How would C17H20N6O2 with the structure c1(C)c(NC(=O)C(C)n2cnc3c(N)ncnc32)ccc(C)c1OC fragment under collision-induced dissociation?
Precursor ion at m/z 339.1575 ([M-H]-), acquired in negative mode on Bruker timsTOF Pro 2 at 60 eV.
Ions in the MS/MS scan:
<peaks>
134.048 / 100 = C5H4N5-
107.036 / 37
92.025 / 10
162.056 / 5 = C9H8NO2-
</peaks>
CCS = 187.6
